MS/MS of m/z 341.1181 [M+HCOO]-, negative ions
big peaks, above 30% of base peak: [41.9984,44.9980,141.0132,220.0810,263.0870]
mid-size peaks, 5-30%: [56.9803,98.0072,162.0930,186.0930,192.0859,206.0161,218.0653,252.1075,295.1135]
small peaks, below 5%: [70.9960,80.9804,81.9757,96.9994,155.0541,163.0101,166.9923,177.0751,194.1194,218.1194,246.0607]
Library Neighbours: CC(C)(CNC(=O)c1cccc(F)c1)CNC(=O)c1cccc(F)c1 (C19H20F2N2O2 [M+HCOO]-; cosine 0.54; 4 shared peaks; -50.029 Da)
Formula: C14H20N2O3S
Diagnostic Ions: 41.9984 = cyanate
Smiles: COC1(C(=O)Nc2csc(C(N)=O)c2)CCCCCC1
Instrument: Orbitrap ID-X
Collision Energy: 60% (normalized)
